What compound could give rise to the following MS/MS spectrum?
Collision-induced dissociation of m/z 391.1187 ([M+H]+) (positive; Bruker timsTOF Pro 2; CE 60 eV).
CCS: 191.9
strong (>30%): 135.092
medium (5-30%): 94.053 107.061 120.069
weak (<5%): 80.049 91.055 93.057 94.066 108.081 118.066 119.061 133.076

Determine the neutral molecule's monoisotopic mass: 390.1110
What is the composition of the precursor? C16H19N6O4S+
Key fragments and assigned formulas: 135.092 C8H11N2+, 120.069 C7H8N2+, 107.061 C6H7N2+
Determine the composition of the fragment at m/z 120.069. C7H8N2+
What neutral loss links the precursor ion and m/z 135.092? C8H8N4O4S
So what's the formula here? C16H18N6O4S
Degree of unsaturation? 11
Structural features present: sulfonamide, pyridine, imidazole, pyrimidine
Translate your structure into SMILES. Cn1c(=O)[nH]c(=O)c2cc(S(=O)(=O)NCc3cn4c(n3)CCCC4)cnc21
